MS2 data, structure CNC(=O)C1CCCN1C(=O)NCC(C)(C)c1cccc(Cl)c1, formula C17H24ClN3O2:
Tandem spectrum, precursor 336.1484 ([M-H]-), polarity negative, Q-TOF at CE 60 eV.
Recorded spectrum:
99.058 100
125.073 42
127.086 87
